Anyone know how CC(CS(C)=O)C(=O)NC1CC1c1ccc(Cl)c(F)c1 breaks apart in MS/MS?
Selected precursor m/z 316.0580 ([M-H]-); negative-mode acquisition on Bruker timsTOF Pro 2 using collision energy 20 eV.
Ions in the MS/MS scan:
strong (>30%): 252.0597
medium (5-30%): 251.0517 301.0344 316.0587
weak (<5%): 167.0066 210.0130 232.0533 233.0605
